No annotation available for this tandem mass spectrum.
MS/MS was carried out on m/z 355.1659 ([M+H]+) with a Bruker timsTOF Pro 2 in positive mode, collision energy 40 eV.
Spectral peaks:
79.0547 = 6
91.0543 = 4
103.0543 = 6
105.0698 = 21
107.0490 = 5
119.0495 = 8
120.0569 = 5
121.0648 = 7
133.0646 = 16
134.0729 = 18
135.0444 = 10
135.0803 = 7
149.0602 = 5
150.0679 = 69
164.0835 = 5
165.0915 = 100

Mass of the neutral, [M+H]+ basis: 355.1659 - 1.0073 = 354.1586 Da
Mass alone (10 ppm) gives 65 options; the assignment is C20H22N2O4, error +1.9 ppm, RDBE 11.
Product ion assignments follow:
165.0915 C10H13O2+, loss of C10H10N2O2
150.0679 C9H10O2+, loss of C11H13N2O2
135.0803 C9H11O+, loss of C11H12N2O3
135.0444 C8H7O2+, loss of C12H16N2O2
134.0729 C9H10O+, loss of C11H13N2O3
133.0646 C9H9O+, loss of C11H14N2O3
121.0648 C8H9O+, loss of C12H14N2O3; methoxybenzyl
119.0495 C8H7O+, loss of C12H16N2O3
105.0698 C8H9+, loss of C12H14N2O4
Here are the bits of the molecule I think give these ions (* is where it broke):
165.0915 *CCc1ccc(OC)c(OC)c1
150.0679 *Cc1ccc(OC)c(OC)c1
135.0444 *c1ccc(OC)c(OC)c1
Our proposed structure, COc1ccc(CCN(C)C(=O)COc2ccc(C#N)cc2)cc1OC, matches the formula C20H22N2O4.
